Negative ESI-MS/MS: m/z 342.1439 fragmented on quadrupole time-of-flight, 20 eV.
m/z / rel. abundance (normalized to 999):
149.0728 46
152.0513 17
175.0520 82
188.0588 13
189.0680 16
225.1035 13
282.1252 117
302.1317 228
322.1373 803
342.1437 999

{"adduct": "[M-H]-", "formula": "C16H20F3N3O2", "smiles": "FC(F)(F)C1CCCN(CC(=O)Nc2cccc(C(=O)NC)c2)C1"}
